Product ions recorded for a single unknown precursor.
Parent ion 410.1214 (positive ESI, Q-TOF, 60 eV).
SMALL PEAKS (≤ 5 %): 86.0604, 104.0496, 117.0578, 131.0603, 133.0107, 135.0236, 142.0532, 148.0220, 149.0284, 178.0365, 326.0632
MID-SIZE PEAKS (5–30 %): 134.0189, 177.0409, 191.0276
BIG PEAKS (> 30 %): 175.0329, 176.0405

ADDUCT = [M+H]+
NEUTRAL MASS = 409.1130
PRECURSOR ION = C18H24N3O4S2+
FRAGMENTS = 176.0405 C9H8N2S+; 175.0329 C9H7N2S+; 148.0220 C8H6NS+
FORMULA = C18H23N3O4S2
RDBE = 9
GROUPS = amide; sulfonamide; benzene ring; morpholine; thiazole
SMILES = CC(C)CC(=O)Nc1nc(-c2ccc(S(=O)(=O)N3CCOCC3)cc2)cs1
